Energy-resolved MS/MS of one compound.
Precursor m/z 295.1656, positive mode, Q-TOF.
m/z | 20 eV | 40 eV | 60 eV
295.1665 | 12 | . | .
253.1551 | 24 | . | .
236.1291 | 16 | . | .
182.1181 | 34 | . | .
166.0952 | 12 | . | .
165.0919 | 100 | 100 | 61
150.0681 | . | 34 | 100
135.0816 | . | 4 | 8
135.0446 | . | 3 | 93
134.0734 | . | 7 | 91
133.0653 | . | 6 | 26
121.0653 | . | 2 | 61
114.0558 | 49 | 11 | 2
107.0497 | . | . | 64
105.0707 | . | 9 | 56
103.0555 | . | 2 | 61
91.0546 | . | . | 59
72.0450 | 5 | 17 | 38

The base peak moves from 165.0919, C10H13O2+, at the lowest energy to 150.0681, C9H10O2+, at the highest.
1. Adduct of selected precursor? [M+H]+
2. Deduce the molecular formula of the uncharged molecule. C15H22N2O4
3. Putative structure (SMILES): COc1ccc(CCNC(=O)CCNC(C)=O)cc1OC
